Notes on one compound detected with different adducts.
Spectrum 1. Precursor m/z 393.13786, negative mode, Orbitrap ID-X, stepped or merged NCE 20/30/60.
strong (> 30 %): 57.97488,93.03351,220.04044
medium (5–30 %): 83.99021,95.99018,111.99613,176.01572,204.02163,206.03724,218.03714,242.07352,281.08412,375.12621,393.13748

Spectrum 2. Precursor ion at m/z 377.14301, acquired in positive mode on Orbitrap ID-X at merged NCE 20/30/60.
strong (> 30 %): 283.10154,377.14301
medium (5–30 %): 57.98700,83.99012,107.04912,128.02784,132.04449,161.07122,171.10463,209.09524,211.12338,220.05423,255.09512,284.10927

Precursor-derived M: 394.1451 from 393.13786 as [M-H]-, 394.1463 from 377.14301 as [M+H-H2O]+.
Determine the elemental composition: C21H22N4O2S
Assigned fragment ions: from the [M+H-H2O]+ precursor, 283.10154 C15H15N4S+; 220.05423 C10H10N3OS+; 128.02784 C4H6N3S+; 107.04912 C7H7O+; 57.98700 C2H2S+
Write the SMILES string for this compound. C(Sc1nnc(COc2ccccc2)n1N)C(=O)c1ccc2c(c1)CCCC2
